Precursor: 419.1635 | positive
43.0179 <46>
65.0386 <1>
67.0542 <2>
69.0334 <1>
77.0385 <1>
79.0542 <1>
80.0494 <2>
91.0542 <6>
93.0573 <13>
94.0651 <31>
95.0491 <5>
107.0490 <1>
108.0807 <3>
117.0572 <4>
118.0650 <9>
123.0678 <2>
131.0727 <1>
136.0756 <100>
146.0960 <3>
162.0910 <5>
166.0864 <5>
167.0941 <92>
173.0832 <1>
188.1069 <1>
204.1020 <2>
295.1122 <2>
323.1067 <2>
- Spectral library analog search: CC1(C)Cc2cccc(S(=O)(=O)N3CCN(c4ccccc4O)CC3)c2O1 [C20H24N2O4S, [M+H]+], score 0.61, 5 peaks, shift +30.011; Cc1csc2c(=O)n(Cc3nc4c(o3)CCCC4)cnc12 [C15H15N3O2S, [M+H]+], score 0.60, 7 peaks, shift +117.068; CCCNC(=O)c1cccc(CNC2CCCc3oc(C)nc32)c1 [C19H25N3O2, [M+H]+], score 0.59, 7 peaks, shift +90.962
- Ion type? [M+H]+
- Neutral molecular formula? C21H26N2O5S
- Which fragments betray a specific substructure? 91.0542 = benzyl/tropylium
- What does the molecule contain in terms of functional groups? amide, sulfonamide, benzene ring, morpholine, furan
- Report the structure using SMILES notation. N1(C(C)=O)CCc2ccc(S(=O)(=O)N3CCOCC3c3ccc(C)o3)cc2CC1
- Assigned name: 1-(7-{[3-(5-methylfuran-2-yl)morpholin-4-yl]sulfonyl}-2,3,4,5-tetrahydro-1H-3-benzazepin-3-yl)ethan-1-one
- Instrument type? Orbitrap ID-X, MSn scans merged into one pseudo-MS2
- Energy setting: merged NCE 15/20/40/60
